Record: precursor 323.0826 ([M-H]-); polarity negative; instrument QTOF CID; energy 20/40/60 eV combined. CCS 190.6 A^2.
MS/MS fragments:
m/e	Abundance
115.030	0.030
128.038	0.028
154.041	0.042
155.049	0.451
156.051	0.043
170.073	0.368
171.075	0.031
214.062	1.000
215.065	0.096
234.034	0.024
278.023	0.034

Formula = C13H16N4O4S
Fragments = 214.062 C11H8N3O2-; 170.073 C10H8N3-; 154.041 C9H4N3-
Name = 3-{4-[(dimethylsulfamoyl)amino]phenyl}-1-methyl-1H-pyrazole-4-carboxylic acid
Smiles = CN(C)S(=O)(=O)Nc1ccc(-c2nn(C)cc2C(=O)O)cc1
